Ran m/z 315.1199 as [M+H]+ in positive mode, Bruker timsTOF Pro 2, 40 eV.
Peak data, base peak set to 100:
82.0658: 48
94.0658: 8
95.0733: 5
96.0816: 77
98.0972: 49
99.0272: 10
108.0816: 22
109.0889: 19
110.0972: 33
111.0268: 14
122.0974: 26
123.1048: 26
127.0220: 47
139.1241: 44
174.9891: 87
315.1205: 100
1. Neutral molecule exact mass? 314.1123
2. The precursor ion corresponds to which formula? C14H23N2O2S2+
3. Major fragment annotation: 174.9891 C6H7O2S2+; 139.1241 C8H15N2+; 98.0972 C6H12N+; 96.0816 C6H10N+; 82.0658 C5H8N+
4. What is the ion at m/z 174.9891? C6H7O2S2+
5. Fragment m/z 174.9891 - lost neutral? C8H16N2
6. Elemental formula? C14H22N2O2S2
7. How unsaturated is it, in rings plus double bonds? 5
8. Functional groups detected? tertiary amine; sulfonamide; pyrrolidine; thiophene
9. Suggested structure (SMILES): Cc1cc(S(=O)(=O)N2CCC3(CCN(C)C3)C2)sc1C
